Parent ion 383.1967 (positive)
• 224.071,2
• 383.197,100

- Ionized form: [M+H]+
- Elemental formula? C22H26N2O4
- Compound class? Alkaloids and derivatives > Corynanthean-type alkaloids
- Name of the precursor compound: Nerbobscurine
- Deduced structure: CC=C1CN2CCC34C(=Nc5ccc(OC)cc53)C2CC1C4(CO)C(=O)OC
- Instrument: Orbitrap ID-X
- CE: 20% (normalized)
